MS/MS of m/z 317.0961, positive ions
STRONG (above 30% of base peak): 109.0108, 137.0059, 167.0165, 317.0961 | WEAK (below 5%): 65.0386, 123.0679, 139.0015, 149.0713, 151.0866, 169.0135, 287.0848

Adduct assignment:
[M+H]+
Candidate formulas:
C16H16N2O3S (+2.1 ppm), C14H18FO5P (+3.9 ppm), C11H17ClN6OS (+4.8 ppm), C10H19Cl2FN4O2 (+6.1 ppm); 64 CHNOPSFCl formulas within 10 ppm
Anyone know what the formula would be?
C16H16N2O3S
Give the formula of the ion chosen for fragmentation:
C16H17N2O3S+
Annotated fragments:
167.0165 C8H7O2S+; 137.0059 C7H5OS+; 109.0108 C6H5S+
Does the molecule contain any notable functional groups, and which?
amide, pyridine, thiophene
Annotated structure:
Cc1cnc2c(c1)N(C(=O)c1cc3c(s1)CCOC3)CCO2
Which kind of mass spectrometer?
Bruker timsTOF Pro 2
Energy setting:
20/40/60 eV combined
CCS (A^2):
176.5
